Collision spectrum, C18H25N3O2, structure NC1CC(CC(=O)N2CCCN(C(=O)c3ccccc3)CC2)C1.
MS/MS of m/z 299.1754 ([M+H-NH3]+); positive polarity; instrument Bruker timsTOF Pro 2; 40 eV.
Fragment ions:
strong (>30%): 105.034 127.052 205.133 231.110
medium (5-30%): 84.081
